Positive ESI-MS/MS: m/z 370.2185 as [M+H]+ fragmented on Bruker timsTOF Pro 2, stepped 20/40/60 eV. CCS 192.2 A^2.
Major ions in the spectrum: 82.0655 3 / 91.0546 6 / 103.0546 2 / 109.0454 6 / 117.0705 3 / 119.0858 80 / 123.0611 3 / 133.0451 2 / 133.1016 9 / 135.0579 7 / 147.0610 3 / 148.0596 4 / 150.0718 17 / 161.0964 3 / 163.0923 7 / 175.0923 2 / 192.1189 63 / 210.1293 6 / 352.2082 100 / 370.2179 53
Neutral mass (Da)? 369.2104
Formula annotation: C23H28FNO2
Functional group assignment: amide; alcohol; benzene ring; piperidine; aryl fluoride
Compound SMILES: Cc1ccc(CCC(=O)N2CCC(O)(Cc3cccc(F)c3)CC2)c(C)c1
Compound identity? 3-(2,4-dimethylphenyl)-1-{4-[(3-fluorophenyl)methyl]-4-hydroxypiperidin-1-yl}propan-1-one
